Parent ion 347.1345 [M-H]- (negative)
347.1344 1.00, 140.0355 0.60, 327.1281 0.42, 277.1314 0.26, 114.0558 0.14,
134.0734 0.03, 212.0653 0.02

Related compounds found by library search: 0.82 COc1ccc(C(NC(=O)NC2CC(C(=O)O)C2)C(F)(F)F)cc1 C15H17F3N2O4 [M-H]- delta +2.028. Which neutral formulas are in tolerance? C14H19F3N4O3 (+2.4 ppm), C14H28ClF2O3P (-4.3 ppm), C12H24N6O2S2 (+4.5 ppm), C17H26F2OS2 (+7.1 ppm), C9H17F5N8O (-8.0 ppm); 70 CHNOPSFCl formulas within 10 ppm. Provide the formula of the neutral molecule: C14H19F3N4O3. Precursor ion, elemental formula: C14H18F3N4O3-. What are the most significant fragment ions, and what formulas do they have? 327.1281 C14H17F2N4O3-; 277.1314 C13H17N4O3-; 140.0355 C6H6NO3-; 114.0558 C5H8NO2-. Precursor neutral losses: FH (hydrogen fluoride) to 327.1281. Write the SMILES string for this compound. Cc1nn(C)c(C)c1C(NC(=O)NC1CC(C(=O)O)C1)C(F)(F)F. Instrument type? Bruker timsTOF Pro 2. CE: 20 eV. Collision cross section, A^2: 176.0.
